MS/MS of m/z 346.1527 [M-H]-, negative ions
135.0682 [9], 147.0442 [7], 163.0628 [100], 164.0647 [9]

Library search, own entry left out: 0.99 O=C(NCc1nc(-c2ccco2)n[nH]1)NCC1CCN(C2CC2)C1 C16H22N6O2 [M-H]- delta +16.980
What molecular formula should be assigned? C16H21N5O4
RDBE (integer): 9
Q: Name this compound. rac-1-{[3-(furan-2-yl)-1H-1,2,4-triazol-5-yl]methyl}-3-[(1R,3R)-3-hydroxy-7-oxaspiro[3.5]nonan-1-yl]urea
Report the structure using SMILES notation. O=C(NCc1nc(-c2ccco2)n[nH]1)NC1CC(O)C12CCOCC2
Instrument: Bruker timsTOF Pro 2
Which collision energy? 40 eV
CCS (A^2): 179.4
